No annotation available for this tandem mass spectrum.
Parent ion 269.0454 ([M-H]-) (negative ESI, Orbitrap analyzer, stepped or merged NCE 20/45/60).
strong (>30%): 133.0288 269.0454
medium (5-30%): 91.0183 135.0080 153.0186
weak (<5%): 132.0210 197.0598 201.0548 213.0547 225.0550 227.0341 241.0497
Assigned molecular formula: C15H10O5
Propose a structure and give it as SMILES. O=C1C(=Cc2ccc(O)c(O)c2)Oc2cc(O)ccc21
Compound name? Sulfuretin
